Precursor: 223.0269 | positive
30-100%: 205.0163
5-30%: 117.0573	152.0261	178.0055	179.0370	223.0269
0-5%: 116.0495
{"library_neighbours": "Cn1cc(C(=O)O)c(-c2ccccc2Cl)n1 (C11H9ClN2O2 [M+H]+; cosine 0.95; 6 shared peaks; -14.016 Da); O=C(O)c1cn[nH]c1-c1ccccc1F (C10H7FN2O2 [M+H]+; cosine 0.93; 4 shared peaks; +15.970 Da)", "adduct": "[M+H]+", "formula": "C10H7ClN2O2", "fragments": "205.0163 C10H6ClN2O+, 179.0370 C9H8ClN2+", "smiles": "O=C(O)c1cn[nH]c1-c1ccccc1Cl", "instrument": "Orbitrap ID-X", "collision_energy": "NCE 30"}
